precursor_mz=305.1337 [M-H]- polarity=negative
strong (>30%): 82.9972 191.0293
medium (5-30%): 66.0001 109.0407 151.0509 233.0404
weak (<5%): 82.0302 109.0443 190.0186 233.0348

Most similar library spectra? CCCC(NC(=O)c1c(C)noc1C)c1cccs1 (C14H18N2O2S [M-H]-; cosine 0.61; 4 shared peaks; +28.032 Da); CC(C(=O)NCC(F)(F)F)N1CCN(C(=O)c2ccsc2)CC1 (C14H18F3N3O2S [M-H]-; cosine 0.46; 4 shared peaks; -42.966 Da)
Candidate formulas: C13H23FN2O3S (-1.2 ppm), C16H22N2O2S (+2.5 ppm), C9H19FN8OS (+7.6 ppm), C11H20F2N6S (-9.3 ppm); 32 CHNOPSFCl formulas within 10 ppm
Which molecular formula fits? C16H22N2O2S
Note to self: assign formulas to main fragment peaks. 233.0404 C11H9N2O2S-, 191.0293 C9H7N2OS-, 151.0509 C7H7N2O2-, 109.0407 C5H5N2O-, 82.9972 C4H3S-
What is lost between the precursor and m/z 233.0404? C5H12
Can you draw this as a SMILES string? C(C)C(CC)C(NC(=O)c1c(C)noc1C)c1cccs1
Instrument: Bruker timsTOF Pro 2
Collision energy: 60 eV
CCS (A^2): 173.7
